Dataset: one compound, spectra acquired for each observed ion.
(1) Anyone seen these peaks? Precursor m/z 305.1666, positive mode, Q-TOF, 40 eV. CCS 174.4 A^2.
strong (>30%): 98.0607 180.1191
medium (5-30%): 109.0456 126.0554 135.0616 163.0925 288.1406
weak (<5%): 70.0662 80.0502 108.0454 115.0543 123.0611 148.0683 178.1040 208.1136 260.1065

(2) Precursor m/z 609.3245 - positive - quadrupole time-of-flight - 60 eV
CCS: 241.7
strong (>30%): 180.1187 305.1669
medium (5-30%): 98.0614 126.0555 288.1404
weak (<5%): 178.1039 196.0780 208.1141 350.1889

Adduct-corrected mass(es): 304.1593 from 305.1666 as [M+H]+, 304.1586 from 609.3245 as [2M+H]+.
{"formula": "C17H21FN2O2", "fragments": "from the [M+H]+ precursor, 180.1191 C11H15FN+; 163.0925 C11H12F+; 126.0554 C6H8NO2+; 109.0456 C7H6F+; 98.0607 C5H8NO+", "smiles": "O=C1CC(C(=O)N2CCC(Cc3ccc(F)cc3)C2)CCN1"}
